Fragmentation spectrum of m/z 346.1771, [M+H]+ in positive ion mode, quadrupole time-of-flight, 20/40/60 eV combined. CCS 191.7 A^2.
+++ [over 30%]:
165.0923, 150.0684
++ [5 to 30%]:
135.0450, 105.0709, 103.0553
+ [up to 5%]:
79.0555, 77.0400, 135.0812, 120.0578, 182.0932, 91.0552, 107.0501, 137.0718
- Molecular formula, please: C18H23N3O4
- Which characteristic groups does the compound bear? amide, methoxy, benzene ring, pyrazole
- Structure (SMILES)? COc1ccc(OC)c(C(C)NC(=O)Cn2cc3c(n2)CCOC3)c1
